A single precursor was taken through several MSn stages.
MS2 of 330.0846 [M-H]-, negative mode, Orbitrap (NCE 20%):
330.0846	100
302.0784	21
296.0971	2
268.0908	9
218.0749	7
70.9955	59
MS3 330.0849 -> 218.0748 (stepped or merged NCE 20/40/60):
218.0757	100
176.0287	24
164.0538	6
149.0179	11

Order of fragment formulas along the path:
C15H16N5S2- -(C4H4N2S)-> C11H12N3S-
Which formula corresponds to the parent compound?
C15H17N5S2
Structural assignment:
c1(CNc2ncnc3sc4c(c23)CCC(C)C4)snnc1C
